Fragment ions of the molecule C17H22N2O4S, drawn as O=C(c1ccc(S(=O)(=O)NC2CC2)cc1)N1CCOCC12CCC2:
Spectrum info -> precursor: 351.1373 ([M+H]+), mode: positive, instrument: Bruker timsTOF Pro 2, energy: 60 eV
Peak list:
**ABUNDANT (30-100%)** 147.069 104.027
**LESS ABUNDANT (5-30%)** 160.076 121.029 117.058 115.055 103.042 76.032
CCS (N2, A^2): 186.9
